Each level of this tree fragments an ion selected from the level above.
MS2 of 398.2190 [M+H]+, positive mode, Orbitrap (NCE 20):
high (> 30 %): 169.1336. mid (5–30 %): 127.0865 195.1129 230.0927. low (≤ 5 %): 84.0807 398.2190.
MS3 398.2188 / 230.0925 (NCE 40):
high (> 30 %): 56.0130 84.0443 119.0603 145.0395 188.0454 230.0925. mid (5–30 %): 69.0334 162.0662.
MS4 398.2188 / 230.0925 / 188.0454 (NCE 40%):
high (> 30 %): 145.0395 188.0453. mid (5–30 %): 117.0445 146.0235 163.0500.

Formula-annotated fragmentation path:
C21H28N5O3+, minus C9H16N2O gives C12H12N3O2+, minus C3H6 gives C9H6N3O2+
FORMULA	C21H27N5O3
SMILES	CC(CNC(=O)N1CCC(NC(=O)C2CC2)CC1)c1nc(-c2ccccc2)no1
